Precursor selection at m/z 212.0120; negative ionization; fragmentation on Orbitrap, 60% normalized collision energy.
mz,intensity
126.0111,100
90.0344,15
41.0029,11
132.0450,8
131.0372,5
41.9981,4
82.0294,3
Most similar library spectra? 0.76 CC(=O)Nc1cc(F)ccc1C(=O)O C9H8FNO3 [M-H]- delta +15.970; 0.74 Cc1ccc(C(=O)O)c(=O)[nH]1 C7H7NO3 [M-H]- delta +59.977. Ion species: [M-H]-. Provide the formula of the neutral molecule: C9H8ClNO3. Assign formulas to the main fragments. 126.0111 C6H5ClN-, 90.0344 C6H4N-, 41.0029 C2HO-. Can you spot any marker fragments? 41.9981 = cyanate. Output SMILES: CC(=O)Nc1cc(Cl)ccc1C(=O)O. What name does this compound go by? 2-acetamido-4-chlorobenzoic acid.
